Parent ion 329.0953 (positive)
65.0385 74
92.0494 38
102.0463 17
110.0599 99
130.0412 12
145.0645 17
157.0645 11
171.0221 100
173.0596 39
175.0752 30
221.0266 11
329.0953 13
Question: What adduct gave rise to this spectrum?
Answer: [M+H]+
Question: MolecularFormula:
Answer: C17H16N2O3S
Question: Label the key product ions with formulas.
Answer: 221.0266 C11H9O3S+, 171.0221 C6H7N2O2S+, 157.0645 C11H9O+, 145.0645 C10H9O+, 92.0494 C6H6N+
Question: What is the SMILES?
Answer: COc1ccc(S(=O)(=O)NCc2ccccn2)c2ccccc12
Question: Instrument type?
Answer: Orbitrap ID-X, MSn scans merged into one pseudo-MS2
Question: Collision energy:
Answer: stepped or merged NCE 20/30/40/60
